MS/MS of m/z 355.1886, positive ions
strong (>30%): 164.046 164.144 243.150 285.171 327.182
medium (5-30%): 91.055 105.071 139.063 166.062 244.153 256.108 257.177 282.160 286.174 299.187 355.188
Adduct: [M+H]+
Formula: C18H22N6O2
Smiles: c1cccc(CC(C)(C)CNC(=O)c2cn(Cc3noc(C)n3)nn2)c1
Instrument: Bruker timsTOF Pro 2
Collision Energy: 20 eV
Ccs: 182.1
